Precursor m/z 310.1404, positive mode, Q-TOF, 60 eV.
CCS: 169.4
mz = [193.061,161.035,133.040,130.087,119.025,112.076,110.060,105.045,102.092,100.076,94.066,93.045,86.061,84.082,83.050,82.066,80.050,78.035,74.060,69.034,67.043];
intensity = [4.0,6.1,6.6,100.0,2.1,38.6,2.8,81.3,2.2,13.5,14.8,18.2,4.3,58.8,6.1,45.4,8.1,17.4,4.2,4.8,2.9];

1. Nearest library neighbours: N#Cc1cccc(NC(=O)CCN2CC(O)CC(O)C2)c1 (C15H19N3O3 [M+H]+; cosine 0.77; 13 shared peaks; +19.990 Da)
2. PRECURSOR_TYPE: [M+H]+
3. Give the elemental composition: C14H19N3O5
4. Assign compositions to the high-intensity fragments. 130.087 C6H12NO2+; 112.076 C6H10NO+; 105.045 C6H5N2+; 94.066 C6H8N+; 93.045 C5H5N2+; 84.082 C5H10N+; 82.066 C5H8N+; 78.035 C5H4N+
5. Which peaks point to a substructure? 84.082 = tetrahydropyridinium (piperidine type)
6. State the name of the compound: methyl 6-{2-[(3R,5S)-3,5-dihydroxypiperidin-1-yl]acetamido}pyridine-2-carboxylate
7. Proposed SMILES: COC(=O)c1cccc(NC(=O)CN2CC(O)CC(O)C2)n1
